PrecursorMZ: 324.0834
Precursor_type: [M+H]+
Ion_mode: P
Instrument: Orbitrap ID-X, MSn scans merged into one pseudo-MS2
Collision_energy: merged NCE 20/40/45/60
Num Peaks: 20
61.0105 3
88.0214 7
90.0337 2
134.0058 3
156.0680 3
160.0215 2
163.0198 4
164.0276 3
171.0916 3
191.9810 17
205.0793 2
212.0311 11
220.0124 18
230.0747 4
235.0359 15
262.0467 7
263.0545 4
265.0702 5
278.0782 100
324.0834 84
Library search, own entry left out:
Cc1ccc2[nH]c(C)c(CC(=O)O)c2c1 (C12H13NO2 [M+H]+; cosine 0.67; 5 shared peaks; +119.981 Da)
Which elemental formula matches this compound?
C14H17N3O2S2
Determine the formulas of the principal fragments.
278.0782 C13H16N3S2+; 220.0124 C10H8N2S2+; 191.9810 C8H4N2S2+
Annotated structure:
C(C(=O)O)N(C)c1nc(SC)nc2sc3c(c12)CCCC3
